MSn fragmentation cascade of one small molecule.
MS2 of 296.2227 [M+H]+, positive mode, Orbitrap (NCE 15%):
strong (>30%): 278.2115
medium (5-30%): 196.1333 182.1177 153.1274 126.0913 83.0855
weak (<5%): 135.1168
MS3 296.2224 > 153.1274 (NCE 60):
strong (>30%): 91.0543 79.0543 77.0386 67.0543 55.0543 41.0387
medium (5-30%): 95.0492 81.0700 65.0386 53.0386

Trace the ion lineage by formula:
C17H30NO3+ -(C7H13NO2)-> C10H17O+
Chemical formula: C17H29NO3
Propose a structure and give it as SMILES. CC(O)(CC(=O)NC1CCOC2(CCCCC2)C1)C1CC1
